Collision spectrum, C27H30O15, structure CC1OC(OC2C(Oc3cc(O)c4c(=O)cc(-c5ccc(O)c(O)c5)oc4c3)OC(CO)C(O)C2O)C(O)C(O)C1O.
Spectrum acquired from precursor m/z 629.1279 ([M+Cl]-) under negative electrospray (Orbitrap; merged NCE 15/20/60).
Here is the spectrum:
284.0326 68.0
285.0405 100.0
593.1524 11.0
